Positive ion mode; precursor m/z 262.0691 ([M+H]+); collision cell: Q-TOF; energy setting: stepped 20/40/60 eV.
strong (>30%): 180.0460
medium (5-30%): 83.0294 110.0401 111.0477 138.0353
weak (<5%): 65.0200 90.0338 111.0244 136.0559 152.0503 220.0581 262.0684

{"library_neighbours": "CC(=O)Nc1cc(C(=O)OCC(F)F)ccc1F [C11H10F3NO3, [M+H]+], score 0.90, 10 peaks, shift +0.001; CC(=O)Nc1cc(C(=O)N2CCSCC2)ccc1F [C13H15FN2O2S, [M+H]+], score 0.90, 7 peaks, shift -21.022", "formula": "C11H10F3NO3", "smiles": "CC(=O)Nc1ccc(F)c(C(=O)OCC(F)F)c1"}
